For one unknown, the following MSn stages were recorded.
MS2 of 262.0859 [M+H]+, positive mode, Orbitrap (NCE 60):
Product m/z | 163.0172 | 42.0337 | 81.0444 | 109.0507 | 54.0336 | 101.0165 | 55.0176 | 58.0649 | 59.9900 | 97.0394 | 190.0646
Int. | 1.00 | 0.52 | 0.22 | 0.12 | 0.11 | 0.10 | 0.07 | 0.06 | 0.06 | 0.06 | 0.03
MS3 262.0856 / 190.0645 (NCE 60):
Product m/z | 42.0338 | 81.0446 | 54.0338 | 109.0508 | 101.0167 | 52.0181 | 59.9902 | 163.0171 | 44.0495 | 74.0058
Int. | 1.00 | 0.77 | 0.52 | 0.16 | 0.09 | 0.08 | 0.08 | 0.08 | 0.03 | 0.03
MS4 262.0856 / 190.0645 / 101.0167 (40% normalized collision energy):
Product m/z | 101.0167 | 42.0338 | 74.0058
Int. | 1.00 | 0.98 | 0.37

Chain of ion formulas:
C9H16N3O4S+, minus C3H4O2 gives C6H12N3O2S+, minus C3H7NO2 gives C3H5N2S+
FORMULA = C9H15N3O4S
SMILES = CCN(CCC(=O)O)S(=O)(=O)c1cn(C)cn1
